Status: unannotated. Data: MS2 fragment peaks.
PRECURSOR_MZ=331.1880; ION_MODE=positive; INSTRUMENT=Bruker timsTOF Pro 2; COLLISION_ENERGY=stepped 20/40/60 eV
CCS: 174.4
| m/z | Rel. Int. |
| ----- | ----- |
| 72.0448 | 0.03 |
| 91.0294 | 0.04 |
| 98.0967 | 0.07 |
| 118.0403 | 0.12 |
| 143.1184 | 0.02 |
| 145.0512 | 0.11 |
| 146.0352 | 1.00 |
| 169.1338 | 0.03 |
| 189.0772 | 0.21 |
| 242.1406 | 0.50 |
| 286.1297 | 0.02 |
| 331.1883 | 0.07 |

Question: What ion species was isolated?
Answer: [M+H]+
Question: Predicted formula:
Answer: C16H22N6O2
Question: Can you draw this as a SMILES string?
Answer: CN(C)C(=O)N1CCN(C(=O)c2cnn3cccnc23)C(C)(C)C1
